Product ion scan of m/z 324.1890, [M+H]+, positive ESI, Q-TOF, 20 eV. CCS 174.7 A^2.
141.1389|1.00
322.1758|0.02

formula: C17H23F2N3O
fragments: 141.1389 C8H17N2+
smiles: O=C(NC(c1ccccc1)C(F)F)N1CCN(C2CCC2)CC1
